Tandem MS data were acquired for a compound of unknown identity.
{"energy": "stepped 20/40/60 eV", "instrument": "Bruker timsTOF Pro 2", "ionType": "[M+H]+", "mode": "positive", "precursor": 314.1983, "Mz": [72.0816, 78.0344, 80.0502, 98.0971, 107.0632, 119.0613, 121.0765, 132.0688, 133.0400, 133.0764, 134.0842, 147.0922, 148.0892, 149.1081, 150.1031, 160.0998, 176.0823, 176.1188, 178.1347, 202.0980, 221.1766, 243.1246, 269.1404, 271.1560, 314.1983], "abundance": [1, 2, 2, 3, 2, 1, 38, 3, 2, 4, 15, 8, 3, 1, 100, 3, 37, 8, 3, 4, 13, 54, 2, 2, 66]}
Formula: C17H23N5O
Groups: amide, tertiary amine, aniline nitrogen, pyridine, piperazine
Smiles: CCN1CCN(c2cc(CNC(=O)c3ccc[nH]3)ccn2)CC1
